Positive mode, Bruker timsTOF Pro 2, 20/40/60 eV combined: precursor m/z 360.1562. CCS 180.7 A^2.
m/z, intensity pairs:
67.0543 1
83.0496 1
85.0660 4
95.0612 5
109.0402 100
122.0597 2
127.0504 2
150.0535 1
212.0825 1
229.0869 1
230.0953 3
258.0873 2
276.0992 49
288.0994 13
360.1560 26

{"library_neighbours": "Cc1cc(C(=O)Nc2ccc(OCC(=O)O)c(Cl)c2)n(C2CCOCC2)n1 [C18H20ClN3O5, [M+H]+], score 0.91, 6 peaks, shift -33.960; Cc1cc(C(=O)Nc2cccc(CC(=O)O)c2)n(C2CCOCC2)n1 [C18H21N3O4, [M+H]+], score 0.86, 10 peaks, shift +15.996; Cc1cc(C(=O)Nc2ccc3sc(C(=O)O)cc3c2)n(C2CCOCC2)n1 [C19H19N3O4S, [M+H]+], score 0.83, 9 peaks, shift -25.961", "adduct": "[M+H]+", "formula": "C18H21N3O5", "fragments": "288.0994 C14H14N3O4+, 276.0992 C13H14N3O4+, 109.0402 C5H5N2O+", "groups": "carboxylic acid, amide, benzene ring, pyrazole", "smiles": "Cc1cc(C(=O)Nc2cccc(OCC(=O)O)c2)n(C2CCOCC2)n1", "name": "2-{3-[3-methyl-1-(oxan-4-yl)-1H-pyrazole-5-amido]phenoxy}acetic acid"}
